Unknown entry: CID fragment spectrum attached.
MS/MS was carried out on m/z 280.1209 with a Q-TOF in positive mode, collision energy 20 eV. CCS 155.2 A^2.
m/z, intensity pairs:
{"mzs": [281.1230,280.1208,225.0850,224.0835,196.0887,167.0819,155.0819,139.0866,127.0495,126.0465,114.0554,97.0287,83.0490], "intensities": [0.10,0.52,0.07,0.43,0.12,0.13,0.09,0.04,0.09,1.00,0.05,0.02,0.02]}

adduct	[M+H]+
formula	C12H14FN5O2
groups	aniline nitrogen, pyrimidine, aryl fluoride
smiles	N(CC1CCOC1c1nc(C)no1)c1ncc(F)cn1
